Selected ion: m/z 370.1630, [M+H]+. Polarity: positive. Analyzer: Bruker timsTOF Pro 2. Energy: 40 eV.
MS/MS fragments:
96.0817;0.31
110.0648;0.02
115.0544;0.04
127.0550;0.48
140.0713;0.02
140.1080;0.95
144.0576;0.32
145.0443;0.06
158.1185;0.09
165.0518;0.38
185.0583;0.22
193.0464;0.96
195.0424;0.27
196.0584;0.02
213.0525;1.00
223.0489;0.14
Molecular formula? C19H22F3NO3. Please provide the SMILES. O=C(O)CCC1CCCN(C(=O)C2CC2c2ccc(C(F)(F)F)cc2)C1.
